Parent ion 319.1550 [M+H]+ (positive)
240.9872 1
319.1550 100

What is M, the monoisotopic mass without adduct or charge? 318.1481
Predicted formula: C19H18N4O
Formula, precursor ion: C19H19N4O+
How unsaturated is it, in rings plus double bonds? 13
Instrument: Orbitrap ID-X
Energy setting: NCE 15
